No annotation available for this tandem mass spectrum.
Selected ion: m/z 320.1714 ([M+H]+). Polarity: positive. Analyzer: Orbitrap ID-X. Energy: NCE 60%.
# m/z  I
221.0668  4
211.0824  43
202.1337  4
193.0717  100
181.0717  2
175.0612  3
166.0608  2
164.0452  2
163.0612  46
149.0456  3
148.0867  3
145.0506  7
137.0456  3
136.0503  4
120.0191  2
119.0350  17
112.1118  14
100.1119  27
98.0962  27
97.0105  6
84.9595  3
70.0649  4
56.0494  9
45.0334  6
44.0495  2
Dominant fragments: 193.0717 C8H9N4O2+, 163.0612 C7H7N4O+, 119.0350 C5H3N4+, 100.1119 C6H14N+, 98.0962 C6H12N+
Determine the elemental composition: C15H21N5O3
What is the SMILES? CC1CCN(C(=O)Cn2cnc3c(cnn3CCO)c2=O)CC1
